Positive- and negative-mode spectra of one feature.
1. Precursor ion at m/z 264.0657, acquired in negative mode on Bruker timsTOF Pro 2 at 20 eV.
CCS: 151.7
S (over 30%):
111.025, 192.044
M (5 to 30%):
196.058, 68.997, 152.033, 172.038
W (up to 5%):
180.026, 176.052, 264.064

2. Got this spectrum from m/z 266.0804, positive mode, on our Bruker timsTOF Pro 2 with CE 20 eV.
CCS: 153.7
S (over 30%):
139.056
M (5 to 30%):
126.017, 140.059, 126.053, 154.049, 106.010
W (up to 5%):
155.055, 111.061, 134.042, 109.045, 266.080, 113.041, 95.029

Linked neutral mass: 265.0730 from 264.0657 as [M-H]-; 265.0731 from 266.0804 as [M+H]+
Question: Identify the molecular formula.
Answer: C11H11F4NO2
Question: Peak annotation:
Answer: from the [M-H]- precursor, 196.058 C10H8F2NO-; 152.033 C5H5F3NO-; 111.025 C6H4FO-; 68.997 CF3-
Question: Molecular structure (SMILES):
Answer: c1ccc(F)cc1OC(C)C(=O)NCC(F)(F)F
Question: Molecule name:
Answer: 2-(3-fluorophenoxy)-N-(2,2,2-trifluoroethyl)propanamide
